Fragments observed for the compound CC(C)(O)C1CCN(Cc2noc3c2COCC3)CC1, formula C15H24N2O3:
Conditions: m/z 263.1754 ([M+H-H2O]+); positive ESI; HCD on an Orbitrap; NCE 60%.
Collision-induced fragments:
large [above 30% of base peak]: [44.0496 [C2H6N+], 67.0544 [C5H7+], 70.0653 [C4H8N+], 138.1283 [C9H16N+]]
medium [5-30%]: [42.0340 [C2H4N+], 55.0543 [C4H7+], 81.0700 [C6H9+], 93.0575 [C6H7N+], 93.0701 [C7H9+], 95.0858 [C7H11+], 96.0810 [C6H10N+], 118.0657]
